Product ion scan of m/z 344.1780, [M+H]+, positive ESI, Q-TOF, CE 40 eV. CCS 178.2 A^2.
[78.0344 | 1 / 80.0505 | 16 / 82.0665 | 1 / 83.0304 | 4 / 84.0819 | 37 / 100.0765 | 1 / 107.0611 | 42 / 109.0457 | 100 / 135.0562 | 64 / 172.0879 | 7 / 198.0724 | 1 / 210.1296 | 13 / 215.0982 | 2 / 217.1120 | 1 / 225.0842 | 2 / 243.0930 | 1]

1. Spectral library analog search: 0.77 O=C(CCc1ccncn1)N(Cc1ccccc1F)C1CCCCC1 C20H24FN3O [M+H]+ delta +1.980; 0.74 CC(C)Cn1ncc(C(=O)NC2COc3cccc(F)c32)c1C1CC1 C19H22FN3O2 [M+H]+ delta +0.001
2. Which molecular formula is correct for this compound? C19H22FN3O2
3. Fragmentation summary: 210.1296 C12H17FNO+; 109.0457 C7H6F+; 84.0819 C5H10N+
4. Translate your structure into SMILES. O=C(c1c[nH]nc1C1CC1)N1CCCC(OCc2ccccc2F)C1
